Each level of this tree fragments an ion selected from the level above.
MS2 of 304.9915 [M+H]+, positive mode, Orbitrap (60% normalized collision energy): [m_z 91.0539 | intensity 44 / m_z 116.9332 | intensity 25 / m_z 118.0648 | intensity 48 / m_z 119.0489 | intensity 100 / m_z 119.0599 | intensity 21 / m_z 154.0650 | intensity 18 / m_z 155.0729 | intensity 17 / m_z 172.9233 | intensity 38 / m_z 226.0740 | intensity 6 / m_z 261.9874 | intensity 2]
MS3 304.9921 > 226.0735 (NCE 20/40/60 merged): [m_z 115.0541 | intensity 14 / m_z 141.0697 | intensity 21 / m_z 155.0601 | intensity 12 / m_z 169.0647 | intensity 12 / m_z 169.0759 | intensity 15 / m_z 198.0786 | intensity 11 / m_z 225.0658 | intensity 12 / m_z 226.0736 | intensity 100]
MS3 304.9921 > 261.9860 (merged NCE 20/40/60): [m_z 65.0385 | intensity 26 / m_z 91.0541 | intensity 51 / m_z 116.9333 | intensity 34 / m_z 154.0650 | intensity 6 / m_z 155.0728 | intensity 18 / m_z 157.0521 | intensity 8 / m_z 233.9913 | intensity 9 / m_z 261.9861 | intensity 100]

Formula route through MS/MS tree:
C13H10BrN2O2+ -(Br)-> C13H10N2O2+
C13H10BrN2O2+ -(CHNO)-> C12H9BrNO+
Formula	C13H9BrN2O2
Smiles	Cc1ccc(-c2nnc(-c3ccc(Br)o3)o2)cc1
